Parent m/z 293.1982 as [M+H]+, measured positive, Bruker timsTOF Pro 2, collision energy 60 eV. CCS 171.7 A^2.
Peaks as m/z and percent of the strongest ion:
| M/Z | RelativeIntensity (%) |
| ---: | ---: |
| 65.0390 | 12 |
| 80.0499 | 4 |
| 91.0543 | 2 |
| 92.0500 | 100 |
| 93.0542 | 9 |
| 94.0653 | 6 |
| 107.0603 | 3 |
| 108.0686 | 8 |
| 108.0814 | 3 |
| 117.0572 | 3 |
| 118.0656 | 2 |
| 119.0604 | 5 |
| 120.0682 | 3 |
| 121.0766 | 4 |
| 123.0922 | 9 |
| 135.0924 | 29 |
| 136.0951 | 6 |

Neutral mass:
292.1899
Assign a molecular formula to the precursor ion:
C15H25N4O2+
What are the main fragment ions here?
135.0924 C8H11N2+, 123.0922 C7H11N2+, 119.0604 C7H7N2+, 108.0686 C6H8N2+, 94.0653 C6H8N+, 92.0500 C6H6N+, 80.0499 C5H6N+, 65.0390 C5H5+
Determine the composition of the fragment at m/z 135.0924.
C8H11N2+
Proposed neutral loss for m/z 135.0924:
C7H14N2O2
Which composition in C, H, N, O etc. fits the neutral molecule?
C15H24N4O2
Q: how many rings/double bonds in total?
6
List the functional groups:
alcohol; aniline nitrogen; urea; pyridine; piperidine
Top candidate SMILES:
CN(C)c1ncccc1CNC(=O)N1CCC(CO)CC1
